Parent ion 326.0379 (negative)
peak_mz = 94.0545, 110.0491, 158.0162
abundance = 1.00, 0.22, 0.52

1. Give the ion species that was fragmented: [M-H]-
2. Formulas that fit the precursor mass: C13H14ClN3O3S (+2.3 ppm), C14H6F5N3O (+6.3 ppm), C15H15Cl2NO3 (+7.0 ppm), C14H4F3N7 (-8.7 ppm), C12H11FN3O5P (+9.6 ppm); 92 CHNOPSFCl formulas within 10 ppm
3. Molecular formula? C13H14ClN3O3S
4. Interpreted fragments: 94.0545 C5H6N2-
5. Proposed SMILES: Cc1n[nH]c(C)c1S(=O)(=O)N1CCOc2ccc(Cl)cc21
6. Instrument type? Bruker timsTOF Pro 2
7. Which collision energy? 40 eV
8. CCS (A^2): 165.2
